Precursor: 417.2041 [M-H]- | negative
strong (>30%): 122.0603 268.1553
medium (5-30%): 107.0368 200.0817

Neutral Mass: 418.2117
Candidate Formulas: C15H27F5N6O2 (-0.5 ppm), C23H26N6O2 (-0.8 ppm), C21H39O2PS2 (-3.7 ppm); 62 CHNOPSFCl formulas within 5 ppm
Formula: C23H26N6O2
Smiles: COc1ccccc1NC(=O)Nc1cccc(-c2ccc(N3CCN(C)CC3)nn2)c1
Instrument: Orbitrap ID-X
Collision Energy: NCE 20%
